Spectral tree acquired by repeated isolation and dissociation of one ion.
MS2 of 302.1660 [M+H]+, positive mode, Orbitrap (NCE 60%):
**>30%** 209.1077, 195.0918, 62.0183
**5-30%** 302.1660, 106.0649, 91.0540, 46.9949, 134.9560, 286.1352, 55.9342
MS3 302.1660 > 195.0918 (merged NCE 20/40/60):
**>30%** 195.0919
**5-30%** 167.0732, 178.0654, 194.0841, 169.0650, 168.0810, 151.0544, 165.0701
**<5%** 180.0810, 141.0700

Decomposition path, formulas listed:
C20H20N3+ -(C7H9N)-> C13H11N2+
Neutral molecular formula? C20H19N3. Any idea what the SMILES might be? c1cc(C(=C2C=CC(=N)C(C)=C2)c2ccc(N)cc2)ccc1N.
